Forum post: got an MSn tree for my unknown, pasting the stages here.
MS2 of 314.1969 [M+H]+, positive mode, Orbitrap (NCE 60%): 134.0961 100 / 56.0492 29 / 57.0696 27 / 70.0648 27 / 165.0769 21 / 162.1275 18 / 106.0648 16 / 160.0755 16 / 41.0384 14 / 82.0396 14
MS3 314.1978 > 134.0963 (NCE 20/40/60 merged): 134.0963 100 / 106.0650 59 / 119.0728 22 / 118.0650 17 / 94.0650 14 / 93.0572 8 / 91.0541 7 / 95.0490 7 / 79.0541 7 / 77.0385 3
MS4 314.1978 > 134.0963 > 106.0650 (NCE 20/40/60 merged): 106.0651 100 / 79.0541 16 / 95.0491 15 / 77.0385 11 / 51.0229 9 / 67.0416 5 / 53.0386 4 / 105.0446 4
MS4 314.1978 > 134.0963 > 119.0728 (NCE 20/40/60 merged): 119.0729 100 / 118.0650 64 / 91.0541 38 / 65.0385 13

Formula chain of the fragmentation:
C17H24N5O+ -(C8H12N4O)-> C9H12N+ -(C2H4)-> C7H8N+
C17H24N5O+ -(C8H12N4O)-> C9H12N+ -(CH3)-> C8H9N+
Suggest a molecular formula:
C17H23N5O
Structure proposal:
CC(C)(C)c1ccc(NC(=O)N2CC(Cn3ccnn3)C2)cc1
